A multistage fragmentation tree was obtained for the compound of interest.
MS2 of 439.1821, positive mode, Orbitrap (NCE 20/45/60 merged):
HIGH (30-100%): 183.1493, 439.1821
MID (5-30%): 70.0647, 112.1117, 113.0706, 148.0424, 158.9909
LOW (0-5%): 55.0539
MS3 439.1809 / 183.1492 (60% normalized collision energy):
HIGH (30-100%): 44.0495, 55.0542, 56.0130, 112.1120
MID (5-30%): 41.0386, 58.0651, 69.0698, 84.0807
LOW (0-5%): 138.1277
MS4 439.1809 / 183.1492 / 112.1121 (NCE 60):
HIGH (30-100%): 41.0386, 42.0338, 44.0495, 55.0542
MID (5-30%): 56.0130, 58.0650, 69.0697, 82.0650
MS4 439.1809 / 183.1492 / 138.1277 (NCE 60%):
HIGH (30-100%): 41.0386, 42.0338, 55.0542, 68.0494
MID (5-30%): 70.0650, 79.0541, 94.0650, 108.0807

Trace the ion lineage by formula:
C20H28FN4O4S+, minus C10H9FN2O3S gives C10H19N2O+, minus C3H5NO gives C7H14N+
C20H28FN4O4S+, minus C10H9FN2O3S gives C10H19N2O+, minus CH3NO gives C9H16N+
Question: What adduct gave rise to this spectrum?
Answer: [M+H]+
Question: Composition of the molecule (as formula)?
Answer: C20H27FN4O4S
Question: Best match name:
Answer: 3-[2-(4-FLUOROBENZENESULFONYL)ETHYL]-N-[3-(3-METHYLPIPERIDIN-1-YL)PROPYL]-1,2,4-OXADIAZOLE-5-CARBOXAMIDE
Question: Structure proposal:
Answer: CC1CCCN(CCCNC(=O)c2nc(CCS(=O)(=O)c3ccc(F)cc3)no2)C1
